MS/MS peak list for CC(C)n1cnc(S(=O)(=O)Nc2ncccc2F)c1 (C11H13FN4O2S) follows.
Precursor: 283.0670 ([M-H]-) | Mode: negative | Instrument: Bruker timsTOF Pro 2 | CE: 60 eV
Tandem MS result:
ProductMz RelativeIntensity
89.014 1.000
109.078 0.273
90.022 0.173
132.055 0.134
109.022 0.120
81.035 0.092
65.014 0.085
116.025 0.084
109.019 0.079
CCS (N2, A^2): 165.5
